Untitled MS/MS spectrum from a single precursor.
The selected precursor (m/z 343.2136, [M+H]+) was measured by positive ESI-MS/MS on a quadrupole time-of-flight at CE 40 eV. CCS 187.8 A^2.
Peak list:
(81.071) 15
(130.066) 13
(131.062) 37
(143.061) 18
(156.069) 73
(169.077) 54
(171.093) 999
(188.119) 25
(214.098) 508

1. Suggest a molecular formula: C19H26N4O2
2. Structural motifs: methoxy; urea; benzene ring; imidazole
3. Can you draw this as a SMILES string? C(OC)C1(CNC(=O)NCc2nc3ccccc3n2C2CC2)CCC1
